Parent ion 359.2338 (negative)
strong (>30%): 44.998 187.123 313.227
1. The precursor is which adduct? [M+HCOO]-
2. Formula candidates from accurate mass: C20H30N2O (-0.7 ppm), C15H30F4N2 (+3.5 ppm), C13H27FN8 (+4.2 ppm); 5 CHNOPSFCl formulas within 5 ppm
3. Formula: C20H30N2O
4. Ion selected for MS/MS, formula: C21H31N2O3-
5. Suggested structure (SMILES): CCCC(CCC)C(=O)Nc1c2c(nc3c1CCC3)CCCC2
6. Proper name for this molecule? N-{1H,2H,3H,5H,6H,7H,8H-CYCLOPENTA[B]QUINOLIN-9-YL}-2-PROPYLPENTANAMIDE
7. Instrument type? Orbitrap ID-X
8. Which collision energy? NCE 60%
